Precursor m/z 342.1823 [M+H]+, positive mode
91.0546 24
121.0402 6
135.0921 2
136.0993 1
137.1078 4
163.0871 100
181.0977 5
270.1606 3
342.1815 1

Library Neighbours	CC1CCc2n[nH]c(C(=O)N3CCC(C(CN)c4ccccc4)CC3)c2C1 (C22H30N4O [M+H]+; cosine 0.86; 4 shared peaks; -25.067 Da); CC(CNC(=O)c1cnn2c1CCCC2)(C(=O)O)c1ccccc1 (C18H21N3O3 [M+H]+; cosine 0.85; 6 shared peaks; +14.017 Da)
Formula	C19H23N3O3
Fragments	163.0871 C9H11N2O+, 137.1078 C8H13N2+, 121.0402 C6H5N2O+, 91.0546 C7H7+
Groups	carboxylic acid; amide; benzene ring; pyrazole
Smiles	CC1CCn2ncc(C(=O)N(Cc3ccccc3)C(C)C(=O)O)c2C1
Instrument	Bruker timsTOF Pro 2
Collision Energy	40 eV
Ccs	182.7
